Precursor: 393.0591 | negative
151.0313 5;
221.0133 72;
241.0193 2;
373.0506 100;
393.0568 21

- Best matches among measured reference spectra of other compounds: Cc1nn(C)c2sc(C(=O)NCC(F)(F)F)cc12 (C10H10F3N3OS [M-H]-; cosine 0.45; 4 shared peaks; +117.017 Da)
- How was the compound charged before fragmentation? [M-H]-
- Formulas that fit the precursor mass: C15H12F2N6O3S (+1.0 ppm), C9H18Cl2F2N8OS (-1.4 ppm), C13H19Cl2F3N2O4 (-2.6 ppm), C21H13F2N2O2P (-4.8 ppm), C12H18F4N2O4S2 (+5.0 ppm); 106 CHNOPSFCl formulas within 5 ppm
- Candidate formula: C15H12F2N6O3S
- Fragment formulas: 221.0133 C8H5N4O2S-
- Loss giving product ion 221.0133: C7H6F2N2O
- Predicted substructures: aniline nitrogen; sulfonamide; benzene ring; aryl fluoride
- Translate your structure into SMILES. Nc1nc(Nc2ccc(S(N)(=O)=O)cc2)nn1C(=O)c1c(F)cccc1F
- MS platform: Orbitrap ID-X
- Which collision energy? NCE 15%
